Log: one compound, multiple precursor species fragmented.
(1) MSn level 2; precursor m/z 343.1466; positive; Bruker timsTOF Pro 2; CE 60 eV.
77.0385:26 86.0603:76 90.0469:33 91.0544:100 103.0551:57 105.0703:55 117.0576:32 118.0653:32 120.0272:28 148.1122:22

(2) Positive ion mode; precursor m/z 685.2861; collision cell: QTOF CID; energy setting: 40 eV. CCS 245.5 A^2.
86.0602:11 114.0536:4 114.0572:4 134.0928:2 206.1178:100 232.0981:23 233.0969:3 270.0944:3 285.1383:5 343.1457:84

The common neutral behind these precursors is 342.1393 from 343.1466 as [M+H]+, 342.1394 from 685.2861 as [2M+H]+.
{"formula": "C16H20F2N2O4", "fragments": "from the [M+H]+ precursor, 117.0576 C8H7N+, 105.0703 C8H9+, 91.0544 C7H7+, 90.0469 C7H6+, 86.0603 C4H8NO+", "smiles": "CCN1C(=O)COC(C(=O)NCC(F)(F)CO)C1c1ccccc1", "name": "(2S,3R)-N-(2,2-difluoro-3-hydroxypropyl)-4-ethyl-5-oxo-3-phenylmorpholine-2-carboxamide"}
